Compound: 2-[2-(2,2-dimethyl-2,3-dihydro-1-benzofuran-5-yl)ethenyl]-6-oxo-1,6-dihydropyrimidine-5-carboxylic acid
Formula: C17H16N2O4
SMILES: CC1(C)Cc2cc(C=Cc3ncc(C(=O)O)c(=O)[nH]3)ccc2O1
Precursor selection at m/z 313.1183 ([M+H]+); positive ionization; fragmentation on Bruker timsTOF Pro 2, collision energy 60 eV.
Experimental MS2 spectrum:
68.998 999
158.061 937
103.055 596
130.066 451
91.055 436
175.076 401
184.076 317
131.050 292
115.055 236
119.086 189
127.055 176
183.075 172
168.082 161
117.071 153
133.029 152
165.070 142
155.086 142
77.040 134
170.060 133
185.084 132
Ion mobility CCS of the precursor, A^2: 182.1
